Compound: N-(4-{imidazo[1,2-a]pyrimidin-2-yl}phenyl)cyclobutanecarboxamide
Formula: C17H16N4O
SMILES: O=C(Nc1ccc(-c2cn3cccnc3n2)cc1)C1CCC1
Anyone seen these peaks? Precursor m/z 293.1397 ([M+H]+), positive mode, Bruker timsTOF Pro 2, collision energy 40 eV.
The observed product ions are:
moz = 265.109 h = 100
moz = 210.091 h = 18
moz = 212.082 h = 15
moz = 211.098 h = 12
moz = 293.140 h = 4
moz = 184.087 h = 3
moz = 183.080 h = 2
